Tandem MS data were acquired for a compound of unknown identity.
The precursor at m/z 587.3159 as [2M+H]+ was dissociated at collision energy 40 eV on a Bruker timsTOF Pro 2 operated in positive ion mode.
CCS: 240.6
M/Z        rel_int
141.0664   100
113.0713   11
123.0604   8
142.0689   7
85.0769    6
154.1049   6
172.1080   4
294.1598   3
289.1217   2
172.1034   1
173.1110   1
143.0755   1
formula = C15H20FN3O2
smiles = C(C)(c1ccccc1F)N(C)C(=O)CN1CCNCC1=O
